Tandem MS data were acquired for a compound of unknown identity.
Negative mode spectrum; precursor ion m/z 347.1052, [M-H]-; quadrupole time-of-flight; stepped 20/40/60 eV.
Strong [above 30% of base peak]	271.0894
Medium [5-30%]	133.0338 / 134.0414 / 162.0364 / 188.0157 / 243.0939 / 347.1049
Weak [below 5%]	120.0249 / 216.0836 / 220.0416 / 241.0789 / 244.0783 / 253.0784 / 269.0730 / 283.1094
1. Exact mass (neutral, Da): 348.1121
2. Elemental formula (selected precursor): C17H16FN2O5-
3. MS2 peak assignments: 271.0894 C15H12FN2O2-; 188.0157 C10H3FNO2-; 162.0364 C9H5FNO-
4. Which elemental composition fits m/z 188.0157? C10H3FNO2-
5. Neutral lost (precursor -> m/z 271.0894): C2H4O3
6. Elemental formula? C17H17FN2O5
7. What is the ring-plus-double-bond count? 10
8. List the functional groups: carboxylic acid, amide, methoxy, benzene ring, pyrrolidine, aryl fluoride
9. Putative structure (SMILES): O=C(c1ncoc1-c1ccc(F)cc1)N1CCCC1(COC)C(=O)O
10. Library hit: 1-[5-(4-fluorophenyl)-1,3-oxazole-4-carbonyl]-2-(methoxymethyl)pyrrolidine-2-carboxylic acid
